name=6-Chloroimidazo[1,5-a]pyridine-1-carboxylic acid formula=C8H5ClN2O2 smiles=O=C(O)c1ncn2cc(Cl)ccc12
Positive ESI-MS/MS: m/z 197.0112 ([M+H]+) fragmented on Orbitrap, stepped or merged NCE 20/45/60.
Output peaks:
Peak m/z,rel_int,assignment
72.9839,21,
86.0035,69,
116.0369,103,C7H4N2+
123.9949,648,
125.0103,30,
151.0057,154,C7H4ClN2+
169.0164,220,C7H6ClN2O+
179.0007,184,C8H4ClN2O+
197.0111,999,C8H6ClN2O2+
